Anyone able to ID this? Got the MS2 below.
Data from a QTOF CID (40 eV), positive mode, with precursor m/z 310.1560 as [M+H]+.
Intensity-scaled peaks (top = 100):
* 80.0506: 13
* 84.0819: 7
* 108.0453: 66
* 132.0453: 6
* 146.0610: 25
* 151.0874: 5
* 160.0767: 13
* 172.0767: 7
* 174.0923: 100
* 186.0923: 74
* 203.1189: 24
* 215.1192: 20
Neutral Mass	309.1477
Formula	C18H19N3O2
Groups	phenol, tertiary amine, benzene ring, pyridine, piperidine
Smiles	Oc1cccnc1CN1CCCC(c2nc3ccccc3o2)C1
Name	2-{[3-(1,3-benzoxazol-2-yl)piperidin-1-yl]methyl}pyridin-3-ol
